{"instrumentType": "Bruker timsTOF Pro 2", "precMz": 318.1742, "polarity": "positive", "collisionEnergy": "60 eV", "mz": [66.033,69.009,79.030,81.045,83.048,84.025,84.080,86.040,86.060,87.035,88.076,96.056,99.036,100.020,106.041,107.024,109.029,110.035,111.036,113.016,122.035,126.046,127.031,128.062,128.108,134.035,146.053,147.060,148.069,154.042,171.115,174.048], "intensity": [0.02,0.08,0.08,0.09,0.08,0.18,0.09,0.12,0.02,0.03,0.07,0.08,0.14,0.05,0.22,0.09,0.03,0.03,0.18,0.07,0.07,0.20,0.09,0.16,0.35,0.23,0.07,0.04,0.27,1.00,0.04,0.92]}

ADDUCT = [M+H]+
FORMULA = C13H21F2N5O2
NAME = 3-[1-(2,2-difluoroethyl)-1H-pyrazol-3-yl]-1-[2-(morpholin-4-yl)propyl]urea
SMILES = CC(CNC(=O)Nc1ccn(CC(F)F)n1)N1CCOCC1
